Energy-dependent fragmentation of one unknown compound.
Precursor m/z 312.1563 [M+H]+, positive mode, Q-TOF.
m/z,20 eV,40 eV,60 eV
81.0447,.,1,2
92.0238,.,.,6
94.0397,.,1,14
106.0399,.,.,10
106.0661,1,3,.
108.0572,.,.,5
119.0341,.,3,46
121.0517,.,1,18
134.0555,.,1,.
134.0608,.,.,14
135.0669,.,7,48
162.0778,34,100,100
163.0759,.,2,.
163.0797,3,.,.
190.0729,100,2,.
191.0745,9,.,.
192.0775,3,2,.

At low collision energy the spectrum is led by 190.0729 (C8H8N5O+); at high energy, 162.0778 (C7H8N5+) takes over.
1. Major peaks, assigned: 190.0729 C8H8N5O+, 162.0778 C7H8N5+, 134.0608 C8H8NO+, 121.0517 C5H5N4+
2. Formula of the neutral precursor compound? C15H17N7O
3. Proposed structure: n1cnc2nc[nH]c2c1N(C)CC(=O)NCCc1ccccn1
